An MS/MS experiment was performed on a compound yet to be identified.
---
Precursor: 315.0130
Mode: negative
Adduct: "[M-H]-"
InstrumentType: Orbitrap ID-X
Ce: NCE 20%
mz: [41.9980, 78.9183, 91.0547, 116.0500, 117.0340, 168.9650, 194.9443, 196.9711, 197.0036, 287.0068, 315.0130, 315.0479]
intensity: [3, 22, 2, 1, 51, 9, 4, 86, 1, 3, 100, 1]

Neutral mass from [M-H]-: 315.0130 + 1.0073 = 316.0203 Da.
Elemental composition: C15H13BrN2O, -2.7 ppm, RDBE 10.
Assign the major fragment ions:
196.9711 C7H6BrN2-, loss of C8H6O
117.0340 C8H5O-, loss of C7H7BrN2
78.9183 Br-, loss of C15H12N2O; bromide
41.9980 CNO-, loss of C14H12BrN; cyanate
Structure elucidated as O=C(Cc1ccccc1)NN=Cc1ccc(Br)cc1; its formula is C15H13BrN2O.
